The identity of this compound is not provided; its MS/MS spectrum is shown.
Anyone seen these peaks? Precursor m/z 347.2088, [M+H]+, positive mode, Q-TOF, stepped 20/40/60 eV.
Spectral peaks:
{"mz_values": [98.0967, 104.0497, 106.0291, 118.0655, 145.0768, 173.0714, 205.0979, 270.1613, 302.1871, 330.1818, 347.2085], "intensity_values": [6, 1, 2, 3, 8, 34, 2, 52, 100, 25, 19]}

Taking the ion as [M+H]+, the neutral mass is 347.2088 - 1.0073 = 346.2015 Da.
Filtering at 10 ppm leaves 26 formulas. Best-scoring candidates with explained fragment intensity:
C10H28ClFN8O2 +2.2 ppm, 76%
C9H28FN8O3P +2.7 ppm, 97%
C18H26N4O3 +3.0 ppm, 100%
C13H27ClN8O +5.5 ppm, 80%
C18H26N4O3 explains the most fragment signal, so it is taken as the formula (+3.0 ppm, 8 rings plus double bonds).
Subformula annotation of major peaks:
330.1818 C18H24N3O3+, loss of ammonia (H3N)
302.1871 C17H24N3O2+, loss of formamide (or NH3 + CO) (CH3NO)
270.1613 C16H20N3O+, loss of C2H7NO2
173.0714 C10H9N2O+, loss of C8H18N2O2
145.0768 C9H9N2+, loss of C9H18N2O3
98.0967 C6H12N+, loss of C12H15N3O3
Which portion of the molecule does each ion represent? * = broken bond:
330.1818 *C(=O)C1CC(OC)CN1c1ccc(C(=O)N2CCC(C)CC2)cn1
302.1871 *C1CC(OC)CN1c1ccc(C(=O)N2CCC(C)CC2)cn1
270.1613 *C1CC(*)N(c2ccc(C(=O)N3CCC(C)CC3)cn2)C1
173.0714 *c1ccc(N2CC(OC)CC2*)nc1
We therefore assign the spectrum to COC1CC(C(N)=O)N(c2ccc(C(=O)N3CCC(C)CC3)cn2)C1, a compound of formula C18H26N4O3.
